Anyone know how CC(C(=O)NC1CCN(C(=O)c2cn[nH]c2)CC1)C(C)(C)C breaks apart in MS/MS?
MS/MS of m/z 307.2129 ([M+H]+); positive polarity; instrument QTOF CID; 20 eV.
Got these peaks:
85.1020:14 95.0246:3 113.0965:2 178.0983:14 195.1249:100 213.1969:9 307.2136:21
Ion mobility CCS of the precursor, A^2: 175.7
